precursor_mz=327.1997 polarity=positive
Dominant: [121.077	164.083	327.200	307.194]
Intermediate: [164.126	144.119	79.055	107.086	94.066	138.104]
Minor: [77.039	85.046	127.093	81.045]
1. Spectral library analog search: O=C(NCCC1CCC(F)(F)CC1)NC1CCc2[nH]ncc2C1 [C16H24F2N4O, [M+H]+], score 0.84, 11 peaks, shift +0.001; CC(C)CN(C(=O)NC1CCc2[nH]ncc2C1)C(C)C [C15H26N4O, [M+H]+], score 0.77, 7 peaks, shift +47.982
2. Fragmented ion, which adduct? [M+H]+
3. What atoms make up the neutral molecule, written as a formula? C16H24F2N4O
4. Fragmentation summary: 307.194 C16H24FN4O+, 164.126 C8H16F2N+, 164.083 C8H10N3O+
5. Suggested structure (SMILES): O=C(NCCC1CCC(F)(F)CC1)NC1CCc2cn[nH]c2C1
6. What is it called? 1-[2-(4,4-difluorocyclohexyl)ethyl]-3-(4,5,6,7-tetrahydro-1H-indazol-6-yl)urea
7. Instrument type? Bruker timsTOF Pro 2
8. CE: stepped 20/40/60 eV
9. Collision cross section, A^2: 172.8
